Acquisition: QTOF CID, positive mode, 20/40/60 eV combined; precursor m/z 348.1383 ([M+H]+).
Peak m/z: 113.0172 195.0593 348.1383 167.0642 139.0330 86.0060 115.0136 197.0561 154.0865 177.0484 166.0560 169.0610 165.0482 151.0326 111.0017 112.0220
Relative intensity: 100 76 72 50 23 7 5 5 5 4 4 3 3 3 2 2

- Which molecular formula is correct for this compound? C17H21N3O3S
- Structure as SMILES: COc1cc(NC(=O)C2CCN(c3nccs3)CC2)cc(OC)c1
- Identity: N-(3,5-dimethoxyphenyl)-1-(1,3-thiazol-2-yl)piperidine-4-carboxamide
